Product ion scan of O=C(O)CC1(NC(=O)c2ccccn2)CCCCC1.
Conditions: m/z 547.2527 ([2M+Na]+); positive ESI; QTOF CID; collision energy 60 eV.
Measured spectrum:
|m/z|I(rel)|ion|
|-----|-----|-----|
|123.0575|0.096||
|145.0373|0.860|C6H6N2NaO+|
|146.0221|0.256|C6H5NNaO2+|
|162.0904|0.079||
|285.1217|1.000|C14H18N2NaO3+|
Ion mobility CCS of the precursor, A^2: 232.2
